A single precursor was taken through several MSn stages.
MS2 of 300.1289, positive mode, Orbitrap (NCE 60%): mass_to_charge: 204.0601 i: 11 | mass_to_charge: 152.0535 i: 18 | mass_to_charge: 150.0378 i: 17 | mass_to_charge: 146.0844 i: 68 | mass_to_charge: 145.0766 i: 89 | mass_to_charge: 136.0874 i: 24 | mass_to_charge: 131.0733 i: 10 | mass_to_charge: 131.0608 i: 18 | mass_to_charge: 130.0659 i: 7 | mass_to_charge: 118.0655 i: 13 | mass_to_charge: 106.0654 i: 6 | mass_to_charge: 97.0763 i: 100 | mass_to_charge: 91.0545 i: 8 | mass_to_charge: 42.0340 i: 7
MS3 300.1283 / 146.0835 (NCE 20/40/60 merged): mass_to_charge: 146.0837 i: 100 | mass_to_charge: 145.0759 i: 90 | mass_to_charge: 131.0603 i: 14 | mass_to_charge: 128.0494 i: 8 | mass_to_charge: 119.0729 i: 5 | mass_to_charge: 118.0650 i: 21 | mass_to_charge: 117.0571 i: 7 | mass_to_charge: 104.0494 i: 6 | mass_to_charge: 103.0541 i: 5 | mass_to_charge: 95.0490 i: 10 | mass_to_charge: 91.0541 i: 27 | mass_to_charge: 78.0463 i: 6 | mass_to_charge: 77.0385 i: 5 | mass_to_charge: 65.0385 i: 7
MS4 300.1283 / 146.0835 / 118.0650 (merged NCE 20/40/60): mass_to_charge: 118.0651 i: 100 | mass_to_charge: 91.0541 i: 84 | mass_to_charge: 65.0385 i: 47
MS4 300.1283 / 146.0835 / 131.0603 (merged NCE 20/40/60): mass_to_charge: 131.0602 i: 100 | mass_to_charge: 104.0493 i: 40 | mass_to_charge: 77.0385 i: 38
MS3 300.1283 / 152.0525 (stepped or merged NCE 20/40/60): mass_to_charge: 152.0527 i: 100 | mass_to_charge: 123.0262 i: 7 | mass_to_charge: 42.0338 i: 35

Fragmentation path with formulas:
C15H18N5S+, minus C7H8N4 gives C8H10NS+
Adduct: [M+H-H2O]+
Formula: C15H19N5OS
Smiles: Cc1cccc(NC(=S)NNC(=O)Cn2nc(C)cc2C)c1
Name: 2-[(3,5-dimethyl-1H-pyrazol-1-yl)acetyl]-N-(3-methylphenyl)hydrazinecarbothioamide
